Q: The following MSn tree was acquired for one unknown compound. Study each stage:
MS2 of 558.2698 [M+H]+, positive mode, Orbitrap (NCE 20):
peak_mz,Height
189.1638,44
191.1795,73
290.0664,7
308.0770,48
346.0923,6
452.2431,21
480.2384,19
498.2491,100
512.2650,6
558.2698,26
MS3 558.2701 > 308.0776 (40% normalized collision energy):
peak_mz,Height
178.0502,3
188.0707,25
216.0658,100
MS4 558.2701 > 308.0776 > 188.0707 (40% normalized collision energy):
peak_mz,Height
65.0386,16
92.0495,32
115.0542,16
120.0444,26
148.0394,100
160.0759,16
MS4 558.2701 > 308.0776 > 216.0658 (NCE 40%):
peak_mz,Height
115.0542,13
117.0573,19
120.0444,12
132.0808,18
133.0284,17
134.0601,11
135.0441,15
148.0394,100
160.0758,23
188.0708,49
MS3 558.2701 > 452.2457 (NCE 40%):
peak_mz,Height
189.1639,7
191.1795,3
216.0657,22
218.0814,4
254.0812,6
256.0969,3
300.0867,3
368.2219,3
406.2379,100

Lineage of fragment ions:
C30H40NO9+ -(C16H26O2)-> C14H14NO7+ -(C3H4O5)-> C11H10NO2+
C30H40NO9+ -(C16H26O2)-> C14H14NO7+ -(C2H4O4)-> C12H10NO3+
C30H40NO9+ -(C3H6O4)-> C27H34NO5+
1. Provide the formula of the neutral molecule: C30H39NO9
2. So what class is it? Amino acids, peptides, and analogues
3. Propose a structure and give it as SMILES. C1(OC(C)=O)CCC2(C)C(CCC(C)C23Cc2c(O)cc4c(c2O3)CN(C(CCC(=O)O)C(=O)O)C4=O)C1(C)C
